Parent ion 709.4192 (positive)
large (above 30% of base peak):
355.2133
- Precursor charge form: [2M+H]+
- Exact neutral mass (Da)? 354.2056
- What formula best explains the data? C20H26N4O2
- Instrument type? Bruker timsTOF Pro 2
- Energy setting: 20 eV
- CCS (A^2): 283.3
